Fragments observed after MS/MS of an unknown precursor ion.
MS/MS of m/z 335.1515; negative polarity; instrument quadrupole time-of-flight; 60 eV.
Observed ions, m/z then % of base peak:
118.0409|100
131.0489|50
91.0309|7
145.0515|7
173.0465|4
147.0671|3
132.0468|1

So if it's [M-H]-, the molecule itself is 335.1515 + 1.0073 = 336.1588 Da.
Elemental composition C19H20N4O2 (+0.4 ppm, RDBE 12), picked from 44 formulas within 10 ppm.
Explained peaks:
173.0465 C8H5N4O-, loss of C11H14O
145.0515 C7H5N4-, loss of C12H14O2
131.0489 C9H7O-, loss of C10H12N4O
118.0409 C6H4N3-, loss of C13H15NO2
Record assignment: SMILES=O=C(NCc1nc2cccnc2[nH]1)C1(c2ccccc2)CCOCC1; formula=C19H20N4O2
